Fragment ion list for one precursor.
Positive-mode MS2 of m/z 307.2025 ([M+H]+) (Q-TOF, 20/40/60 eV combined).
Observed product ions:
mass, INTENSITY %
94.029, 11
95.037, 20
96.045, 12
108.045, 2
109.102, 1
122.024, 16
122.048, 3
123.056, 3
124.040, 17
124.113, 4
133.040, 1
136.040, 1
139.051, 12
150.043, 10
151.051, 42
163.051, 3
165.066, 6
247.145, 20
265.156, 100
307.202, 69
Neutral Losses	C3H6 (propene) to 265.156
Formula	C17H26N2O3
Groups	amide, alcohol, pyridine
Smiles	C1CCCC(C(O)CNC(=O)c2cncc(OC(C)C)c2)C1
